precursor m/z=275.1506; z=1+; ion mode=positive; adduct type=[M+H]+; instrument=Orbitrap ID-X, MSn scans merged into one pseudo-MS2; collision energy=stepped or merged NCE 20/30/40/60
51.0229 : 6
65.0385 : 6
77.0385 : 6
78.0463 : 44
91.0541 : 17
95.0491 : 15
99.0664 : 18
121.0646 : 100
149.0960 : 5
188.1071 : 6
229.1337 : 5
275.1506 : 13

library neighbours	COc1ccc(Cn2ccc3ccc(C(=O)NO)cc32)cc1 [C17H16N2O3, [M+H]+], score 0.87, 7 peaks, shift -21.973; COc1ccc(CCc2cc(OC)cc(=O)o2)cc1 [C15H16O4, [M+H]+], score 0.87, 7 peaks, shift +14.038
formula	C14H18N4O2
fragments	121.0646 C8H9O+, 99.0664 C3H7N4+, 95.0491 C6H7O+, 91.0541 C7H7+, 78.0463 C6H6+
smiles	COc1ccc(CC(C)C(=O)Nc2cn(C)nn2)cc1
